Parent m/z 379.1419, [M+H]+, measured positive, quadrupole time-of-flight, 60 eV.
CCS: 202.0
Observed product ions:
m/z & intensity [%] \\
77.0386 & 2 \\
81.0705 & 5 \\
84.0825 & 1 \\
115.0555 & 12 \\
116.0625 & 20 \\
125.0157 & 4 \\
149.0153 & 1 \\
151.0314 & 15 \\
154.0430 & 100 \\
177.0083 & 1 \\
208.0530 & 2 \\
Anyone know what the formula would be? C19H23ClN2O4
Resolved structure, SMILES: CN1C(=O)CC(C(=O)NC2CCC(C(=O)O)CC2)C1c1cccc(Cl)c1
